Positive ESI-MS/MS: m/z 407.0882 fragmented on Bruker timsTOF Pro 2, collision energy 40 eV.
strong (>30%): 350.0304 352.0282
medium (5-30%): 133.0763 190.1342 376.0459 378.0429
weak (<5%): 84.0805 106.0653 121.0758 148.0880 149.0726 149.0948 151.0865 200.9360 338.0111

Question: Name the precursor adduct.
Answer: [M+H]+
Question: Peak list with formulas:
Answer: 376.0459 C17H16BrFN3O+, 350.0304 C15H14BrFN3O+, 190.1342 C11H16N3+, 133.0763 C8H9N2+, 84.0805 C5H10N+
Question: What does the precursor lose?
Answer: CH5N (methylamine) to 376.0459
Question: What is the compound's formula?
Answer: C18H20BrFN4O
Question: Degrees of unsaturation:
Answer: 10
Question: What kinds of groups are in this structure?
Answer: amide; tertiary amine; aniline nitrogen; benzene ring; pyridine; piperazine; aryl fluoride
Question: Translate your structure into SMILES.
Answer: CN1CCN(c2ccc(CNC(=O)c3cc(Br)ccc3F)cn2)CC1
